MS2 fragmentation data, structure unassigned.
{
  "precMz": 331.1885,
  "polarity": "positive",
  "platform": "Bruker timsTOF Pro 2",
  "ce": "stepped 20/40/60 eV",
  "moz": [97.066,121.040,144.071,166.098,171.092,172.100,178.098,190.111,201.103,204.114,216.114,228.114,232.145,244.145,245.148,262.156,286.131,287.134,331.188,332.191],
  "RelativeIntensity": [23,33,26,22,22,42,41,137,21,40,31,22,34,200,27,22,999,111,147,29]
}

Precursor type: [M+H]+. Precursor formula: C16H23N6O2+. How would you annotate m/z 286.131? C14H16N5O2+. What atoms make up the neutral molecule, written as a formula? C16H22N6O2. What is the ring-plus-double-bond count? 9. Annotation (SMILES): CCNC(=O)c1ccc(N2CCCC(O)(Cn3ccnn3)C2)nc1.
